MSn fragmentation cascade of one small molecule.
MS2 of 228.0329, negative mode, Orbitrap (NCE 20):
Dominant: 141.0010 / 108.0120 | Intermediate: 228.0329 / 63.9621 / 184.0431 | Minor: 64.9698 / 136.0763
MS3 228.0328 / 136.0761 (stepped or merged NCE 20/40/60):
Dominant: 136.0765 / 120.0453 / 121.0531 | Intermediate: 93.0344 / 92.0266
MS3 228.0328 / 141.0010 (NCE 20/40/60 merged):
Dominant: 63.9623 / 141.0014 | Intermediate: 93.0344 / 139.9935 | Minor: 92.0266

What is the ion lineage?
C9H10NO4S-, minus C3H5NO2 gives C6H5O2S-
Q: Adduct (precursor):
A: [M-H]-
Q: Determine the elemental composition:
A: C9H11NO4S
Q: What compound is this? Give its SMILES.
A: O=S(=O)(c1cccc(C(=O)O)c1)N(C)C
